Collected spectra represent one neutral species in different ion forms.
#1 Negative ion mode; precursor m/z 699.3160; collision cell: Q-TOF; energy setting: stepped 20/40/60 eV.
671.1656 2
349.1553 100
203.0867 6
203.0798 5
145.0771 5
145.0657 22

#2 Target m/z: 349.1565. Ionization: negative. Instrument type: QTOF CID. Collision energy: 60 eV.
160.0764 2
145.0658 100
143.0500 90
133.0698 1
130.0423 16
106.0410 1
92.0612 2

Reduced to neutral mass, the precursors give 350.1616 from 699.3160 as [2M-H]-; 350.1638 from 349.1565 as [M-H]-.
1. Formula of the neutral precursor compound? C21H22N2O3
2. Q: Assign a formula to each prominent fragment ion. from the [2M-H]- precursor, 349.1553 C21H21N2O3-, 145.0771 C9H9N2-, 145.0657 C10H9O-
3. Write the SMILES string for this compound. c12ccc(C(=O)NC3CCCc4c(O)cccc43)cc1CCC(=O)N2C
